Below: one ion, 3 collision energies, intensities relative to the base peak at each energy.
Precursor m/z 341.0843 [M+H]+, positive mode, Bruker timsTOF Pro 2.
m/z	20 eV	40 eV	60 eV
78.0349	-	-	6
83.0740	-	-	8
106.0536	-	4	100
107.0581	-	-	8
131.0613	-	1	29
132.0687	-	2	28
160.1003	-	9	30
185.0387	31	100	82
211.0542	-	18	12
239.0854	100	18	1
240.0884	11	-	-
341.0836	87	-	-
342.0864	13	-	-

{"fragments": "239.0854 C11H15N2O2S+, 211.0542 C9H11N2O2S+, 185.0387 C7H9N2O2S+, 160.1003 C10H12N2+, 132.0687 C8H8N2+", "formula": "C14H17ClN4O2S", "smiles": "CS(=O)(=O)c1ccc(N2CCC(n3cc(Cl)cn3)CC2)nc1", "name": "2-[4-(4-chloro-1H-pyrazol-1-yl)piperidin-1-yl]-5-methanesulfonylpyridine"}
